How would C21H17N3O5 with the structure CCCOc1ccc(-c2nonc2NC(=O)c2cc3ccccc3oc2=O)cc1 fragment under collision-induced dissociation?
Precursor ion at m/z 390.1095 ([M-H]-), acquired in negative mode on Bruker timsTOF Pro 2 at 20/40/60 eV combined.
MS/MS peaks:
# mass  Relative intensity [%]
390.110  100
345.110  3
229.027  60
213.032  32
191.035  9
157.030  7
145.041  6
145.030  7
129.036  9
117.034  47
Ion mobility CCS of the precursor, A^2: 199.7
